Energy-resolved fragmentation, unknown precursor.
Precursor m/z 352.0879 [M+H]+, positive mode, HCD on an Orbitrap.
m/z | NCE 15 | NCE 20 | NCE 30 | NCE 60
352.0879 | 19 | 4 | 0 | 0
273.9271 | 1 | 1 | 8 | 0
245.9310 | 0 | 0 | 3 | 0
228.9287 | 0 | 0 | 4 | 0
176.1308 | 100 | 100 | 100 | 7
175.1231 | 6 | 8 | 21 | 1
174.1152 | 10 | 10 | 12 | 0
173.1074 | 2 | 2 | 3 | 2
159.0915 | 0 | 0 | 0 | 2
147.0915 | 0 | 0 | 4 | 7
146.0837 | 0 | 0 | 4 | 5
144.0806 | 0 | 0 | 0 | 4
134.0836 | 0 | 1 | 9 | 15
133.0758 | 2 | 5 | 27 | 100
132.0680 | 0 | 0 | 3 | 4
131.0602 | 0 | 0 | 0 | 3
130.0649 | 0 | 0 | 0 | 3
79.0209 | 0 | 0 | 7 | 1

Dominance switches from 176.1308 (C11H16N2+) to 133.0758 (C8H9N2+) across the collision energy range.
{"fragments": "176.1308 C11H16N2+, 175.1231 C11H15N2+, 174.1152 C11H14N2+, 134.0836 C8H10N2+, 133.0758 C8H9N2+", "formula": "C16H18ClN3O2S", "smiles": "CC1CN(C)c2ccccc2N(S(=O)(=O)c2cncc(Cl)c2)C1"}
